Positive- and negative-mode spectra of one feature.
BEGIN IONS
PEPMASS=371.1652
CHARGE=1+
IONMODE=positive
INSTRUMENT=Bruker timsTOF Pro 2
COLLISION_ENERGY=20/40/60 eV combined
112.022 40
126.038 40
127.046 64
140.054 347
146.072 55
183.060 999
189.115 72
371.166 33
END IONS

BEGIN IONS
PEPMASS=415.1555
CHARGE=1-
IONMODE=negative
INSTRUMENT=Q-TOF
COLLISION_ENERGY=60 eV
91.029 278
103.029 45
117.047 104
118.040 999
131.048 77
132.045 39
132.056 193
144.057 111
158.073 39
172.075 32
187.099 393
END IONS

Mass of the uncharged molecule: 370.1579 from 371.1652 as [M+H]+, 370.1573 from 415.1555 as [M+HCOO]-.
1. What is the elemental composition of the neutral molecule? C18H22N6OS
2. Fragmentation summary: from the [M+H]+ precursor, 189.115 C10H13N4+; 183.060 C8H11N2OS+; 146.072 C8H8N3+; 140.054 C7H10NS+; 127.046 C6H9NS+
3. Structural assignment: Cc1cnc(C(C)CNC(=O)N2CCN(c3ccc(C#N)cn3)CC2)s1
